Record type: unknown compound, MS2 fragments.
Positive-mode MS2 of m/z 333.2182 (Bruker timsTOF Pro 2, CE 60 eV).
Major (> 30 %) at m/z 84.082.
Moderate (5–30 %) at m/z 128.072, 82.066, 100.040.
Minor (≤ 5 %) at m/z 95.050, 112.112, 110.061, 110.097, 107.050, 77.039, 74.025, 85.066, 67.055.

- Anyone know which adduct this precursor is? [M+H]+
- Give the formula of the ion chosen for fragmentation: C19H29N2O3+
- Neutral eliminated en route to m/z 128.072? C13H19NO
- Fingerprint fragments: 84.082 = tetrahydropyridinium (piperidine type)
- Candidate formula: C19H28N2O3
- Unsaturation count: 7
- Predicted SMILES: CCOC1CCN(C(=O)NC2CCCC2Oc2ccccc2)CC1
